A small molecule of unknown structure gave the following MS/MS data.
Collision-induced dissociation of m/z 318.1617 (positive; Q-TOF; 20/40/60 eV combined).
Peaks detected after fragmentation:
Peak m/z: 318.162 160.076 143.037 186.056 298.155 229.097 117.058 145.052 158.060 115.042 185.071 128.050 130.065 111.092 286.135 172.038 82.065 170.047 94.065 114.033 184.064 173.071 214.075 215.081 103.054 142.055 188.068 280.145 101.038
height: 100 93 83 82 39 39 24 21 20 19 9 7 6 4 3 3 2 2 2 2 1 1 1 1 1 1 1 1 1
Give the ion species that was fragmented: [M+H]+
What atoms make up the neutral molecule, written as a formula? C17H20FN3O2
Propose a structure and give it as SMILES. COc1cnc2ccccc2c1C(=O)N1CCNCC(C)(F)C1
